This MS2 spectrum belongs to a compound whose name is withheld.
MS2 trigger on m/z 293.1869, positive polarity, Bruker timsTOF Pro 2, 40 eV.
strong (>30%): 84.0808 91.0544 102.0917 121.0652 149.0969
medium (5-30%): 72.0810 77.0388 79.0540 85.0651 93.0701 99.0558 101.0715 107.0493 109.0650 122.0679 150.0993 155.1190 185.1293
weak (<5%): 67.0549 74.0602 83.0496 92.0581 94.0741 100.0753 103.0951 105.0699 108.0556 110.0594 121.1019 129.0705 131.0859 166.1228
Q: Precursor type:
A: [M+H]+
Q: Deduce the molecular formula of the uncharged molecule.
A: C16H24N2O3
Q: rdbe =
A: 6
Q: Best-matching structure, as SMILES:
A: Cc1ccc(OCC(C)NC(=O)NC2CCOC2C)cc1
Q: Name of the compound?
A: 3-(2-methyloxolan-3-yl)-1-[1-(4-methylphenoxy)propan-2-yl]urea
